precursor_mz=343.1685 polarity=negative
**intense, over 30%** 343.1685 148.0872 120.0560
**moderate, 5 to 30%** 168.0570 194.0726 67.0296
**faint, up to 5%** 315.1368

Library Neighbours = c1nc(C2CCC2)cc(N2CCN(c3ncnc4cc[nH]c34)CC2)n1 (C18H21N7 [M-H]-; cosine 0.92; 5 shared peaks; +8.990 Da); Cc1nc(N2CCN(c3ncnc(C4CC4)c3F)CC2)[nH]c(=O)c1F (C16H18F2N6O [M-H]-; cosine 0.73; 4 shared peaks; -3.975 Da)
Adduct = [M-H]-
Neutral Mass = 344.1761
Formula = C17H21FN6O
Fragments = 315.1368 C15H16FN6O-; 120.0560 C6H6N3-
Neutral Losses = C2H4 (ethylene) to 315.1368
Name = 2-[4-(6-cyclobutylpyrimidin-4-yl)piperazin-1-yl]-5-fluoro-6-methyl-3,4-dihydropyrimidin-4-one
Smiles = C1CC(c2cc(N3CCN(c4nc(C)c(F)c(=O)[nH]4)CC3)ncn2)C1
Instrument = Orbitrap ID-X
Collision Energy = NCE 20/45/60 merged
